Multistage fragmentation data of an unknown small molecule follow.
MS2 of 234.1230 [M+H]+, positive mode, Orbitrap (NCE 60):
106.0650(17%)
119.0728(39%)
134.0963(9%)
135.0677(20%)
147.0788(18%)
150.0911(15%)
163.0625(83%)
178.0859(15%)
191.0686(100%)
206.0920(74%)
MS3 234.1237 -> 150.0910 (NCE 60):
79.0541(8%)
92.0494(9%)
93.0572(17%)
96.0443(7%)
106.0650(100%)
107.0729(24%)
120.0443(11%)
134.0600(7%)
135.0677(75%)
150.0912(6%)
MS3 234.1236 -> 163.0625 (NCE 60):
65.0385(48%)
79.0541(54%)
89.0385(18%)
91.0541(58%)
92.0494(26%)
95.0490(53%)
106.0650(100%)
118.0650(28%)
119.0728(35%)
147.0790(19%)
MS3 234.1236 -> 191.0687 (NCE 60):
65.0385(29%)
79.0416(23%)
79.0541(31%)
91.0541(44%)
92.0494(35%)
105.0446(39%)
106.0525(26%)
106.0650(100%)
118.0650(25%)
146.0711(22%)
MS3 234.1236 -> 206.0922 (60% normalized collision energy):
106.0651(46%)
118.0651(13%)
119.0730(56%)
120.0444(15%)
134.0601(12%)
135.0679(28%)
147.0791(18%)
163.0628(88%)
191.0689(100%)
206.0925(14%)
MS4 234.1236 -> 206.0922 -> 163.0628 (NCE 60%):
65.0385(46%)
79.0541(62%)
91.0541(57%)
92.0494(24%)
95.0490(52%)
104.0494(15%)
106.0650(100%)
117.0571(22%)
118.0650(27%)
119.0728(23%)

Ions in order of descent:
C12H16N3O2+ -(C3H7)-> C9H9N3O2+
C12H16N3O2+ -(C2H4)-> C10H12N3O2+ -(CH3N2)-> C9H9NO2+
Formula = C12H15N3O2
Smiles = CCc1cc(C(=O)O)c2c(C)nn(CC)c2n1
